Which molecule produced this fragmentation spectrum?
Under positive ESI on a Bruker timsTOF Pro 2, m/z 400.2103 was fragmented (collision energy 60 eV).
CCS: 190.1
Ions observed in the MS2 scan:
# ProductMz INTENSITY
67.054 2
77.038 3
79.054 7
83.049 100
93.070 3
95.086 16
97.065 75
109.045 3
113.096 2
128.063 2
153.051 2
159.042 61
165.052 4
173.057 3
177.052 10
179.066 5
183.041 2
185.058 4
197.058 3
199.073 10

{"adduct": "[M+H]+", "precursor_ion": "C21H29F3NO3+", "diagnostic_ions": "77.038 = phenyl", "formula": "C21H28F3NO3", "groups": "amide, benzene ring, trifluoromethyl", "smiles": "CC(C(=O)NCC1(c2cccc(C(F)(F)F)c2)CCOCC1)C1CCOCC1"}
